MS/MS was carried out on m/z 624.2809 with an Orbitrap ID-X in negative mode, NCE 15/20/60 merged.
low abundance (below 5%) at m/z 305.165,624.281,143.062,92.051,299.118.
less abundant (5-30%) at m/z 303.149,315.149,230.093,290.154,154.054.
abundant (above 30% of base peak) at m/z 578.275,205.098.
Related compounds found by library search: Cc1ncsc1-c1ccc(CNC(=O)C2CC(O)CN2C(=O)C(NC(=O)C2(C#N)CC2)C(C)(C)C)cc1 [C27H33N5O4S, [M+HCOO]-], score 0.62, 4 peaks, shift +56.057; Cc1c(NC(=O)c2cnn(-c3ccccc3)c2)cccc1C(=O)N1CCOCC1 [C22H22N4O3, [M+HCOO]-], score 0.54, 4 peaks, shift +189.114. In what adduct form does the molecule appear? [M+HCOO]-. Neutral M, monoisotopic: 579.2846. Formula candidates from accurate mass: C29H40ClF6N3 (+2.1 ppm), C23H51Cl2N5O3S2 (+2.9 ppm), C26H38F5N5O4 (-2.9 ppm), C34H37N5O4 (-3.2 ppm); 170 CHNOPSFCl formulas within 5 ppm. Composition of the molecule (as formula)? C34H37N5O4. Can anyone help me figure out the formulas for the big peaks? 578.275 C34H36N5O4-, 230.093 C12H12N3O2-, 205.098 C11H13N2O2-, 154.054 C10H6N2-, 143.062 C9H7N2-. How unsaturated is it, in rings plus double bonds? 19. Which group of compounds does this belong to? Benzene and substituted derivatives / Anilides. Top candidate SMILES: Cc1c(NC(=O)c2ccc(C(C)(C)C)cc2)cccc1-c1cn(C)c(=O)c(Nc2ccc(C(=O)N3CCOCC3)cc2)n1.
